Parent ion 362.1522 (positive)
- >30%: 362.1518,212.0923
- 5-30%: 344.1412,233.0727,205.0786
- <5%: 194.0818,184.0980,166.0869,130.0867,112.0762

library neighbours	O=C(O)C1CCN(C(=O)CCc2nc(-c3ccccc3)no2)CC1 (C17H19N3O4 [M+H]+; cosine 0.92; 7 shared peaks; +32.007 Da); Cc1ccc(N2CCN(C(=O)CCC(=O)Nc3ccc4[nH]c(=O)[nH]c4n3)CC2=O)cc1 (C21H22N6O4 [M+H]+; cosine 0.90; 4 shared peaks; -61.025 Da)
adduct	[M+H]+
candidate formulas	C13H23F4N3O2S (+0.6 ppm), C18H20FN3O4 (+3.2 ppm), C13H29ClFN3OS2 (+6.8 ppm); 81 CHNOPSFCl formulas within 10 ppm
formula	C18H20FN3O4
fragments	344.1412 C18H19FN3O3+, 233.0727 C12H10FN2O2+, 205.0786 C11H10FN2O+, 130.0867 C6H12NO2+
groups	carboxylic acid; amide; benzene ring; piperidine; aryl fluoride
smiles	Cc1ccc(-c2noc(CCC(=O)N3CCCC(C(=O)O)C3)n2)cc1F
instrument	Bruker timsTOF Pro 2
collision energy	20 eV
ccs	186.1
